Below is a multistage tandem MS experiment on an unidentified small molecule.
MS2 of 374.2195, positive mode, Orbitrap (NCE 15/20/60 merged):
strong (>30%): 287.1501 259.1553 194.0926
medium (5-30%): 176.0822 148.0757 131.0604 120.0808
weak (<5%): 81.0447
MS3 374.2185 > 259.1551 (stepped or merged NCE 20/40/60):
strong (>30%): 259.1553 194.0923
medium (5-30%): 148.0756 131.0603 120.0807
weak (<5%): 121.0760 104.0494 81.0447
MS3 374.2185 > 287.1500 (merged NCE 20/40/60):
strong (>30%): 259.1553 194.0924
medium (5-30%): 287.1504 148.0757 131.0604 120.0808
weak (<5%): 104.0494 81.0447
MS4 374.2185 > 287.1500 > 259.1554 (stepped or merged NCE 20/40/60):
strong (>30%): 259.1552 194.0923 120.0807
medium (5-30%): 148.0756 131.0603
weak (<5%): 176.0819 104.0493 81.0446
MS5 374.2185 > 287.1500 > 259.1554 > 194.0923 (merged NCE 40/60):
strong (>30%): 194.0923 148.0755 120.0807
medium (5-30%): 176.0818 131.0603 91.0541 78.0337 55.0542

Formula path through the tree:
C19H28N5O3+ -(C5H9NO2)-> C14H19N4O+
C19H28N5O3+ -(C4H9NO)-> C15H19N4O2+ -(CO)-> C14H19N4O+
Q: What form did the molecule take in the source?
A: [M+H]+
Q: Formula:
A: C19H27N5O3
Q: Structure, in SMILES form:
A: O=C(C1CCCCN1C(=O)c1ccc(N2CCCC2)nn1)N1CCOCC1
